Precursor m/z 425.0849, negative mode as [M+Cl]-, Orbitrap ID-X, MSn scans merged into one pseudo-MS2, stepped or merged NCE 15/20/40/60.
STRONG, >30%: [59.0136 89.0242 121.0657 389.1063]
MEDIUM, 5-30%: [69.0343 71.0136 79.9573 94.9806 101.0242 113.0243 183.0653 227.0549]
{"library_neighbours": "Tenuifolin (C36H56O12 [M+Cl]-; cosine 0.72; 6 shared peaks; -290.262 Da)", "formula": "C16H22O11", "precursor_ion": "C16H22ClO11-", "class": "Organooxygen compounds", "smiles": "CC1OC(=O)CC2C(C(=O)O)=COC(OC3OC(CO)C(O)C(O)C3O)C12", "main_family": "Oleaceae"}
